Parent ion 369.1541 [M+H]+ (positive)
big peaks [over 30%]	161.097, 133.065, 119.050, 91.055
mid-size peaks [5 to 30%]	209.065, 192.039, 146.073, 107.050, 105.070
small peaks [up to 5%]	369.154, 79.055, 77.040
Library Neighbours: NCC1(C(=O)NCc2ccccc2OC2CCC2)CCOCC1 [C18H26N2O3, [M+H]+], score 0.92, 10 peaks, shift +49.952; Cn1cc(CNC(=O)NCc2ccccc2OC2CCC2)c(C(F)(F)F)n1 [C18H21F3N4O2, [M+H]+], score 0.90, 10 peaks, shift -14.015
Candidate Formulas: C21H27Cl2F (-1.5 ppm), C17H19F3N4O2 (+2.2 ppm), C13H24F4O7 (+2.7 ppm); 88 CHNOPSFCl formulas within 10 ppm
Formula: C17H19F3N4O2
Fragments: 209.065 C6H8F3N4O+; 192.039 C6H5F3N3O+; 105.070 C8H9+
Smiles: O=C(NCc1ccccc1OC1CCC1)Nc1ccn(CC(F)(F)F)n1
Instrument: Bruker timsTOF Pro 2
Collision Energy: stepped 20/40/60 eV
Ccs: 182.7
